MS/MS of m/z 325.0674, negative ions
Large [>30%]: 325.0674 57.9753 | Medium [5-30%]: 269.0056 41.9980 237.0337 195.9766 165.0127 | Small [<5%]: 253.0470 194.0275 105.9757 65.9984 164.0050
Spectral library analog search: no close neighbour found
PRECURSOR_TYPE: [M-H]-
Determine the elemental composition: C14H18N2O3S2
Major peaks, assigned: 269.0056 C10H9N2O3S2-, 253.0470 C11H13N2OS2-, 237.0337 C10H9N2O3S-, 195.9766 C7H4N2OS2-, 165.0127 C7H5N2OS-, 41.9980 CNO-
Best-matching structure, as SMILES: c12c(C)c(C(=O)OCC)sc1nc(SCCCC)[nH]c2=O
Instrument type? Orbitrap ID-X, MSn scans merged into one pseudo-MS2
Energy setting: stepped or merged NCE 20/40/45/60
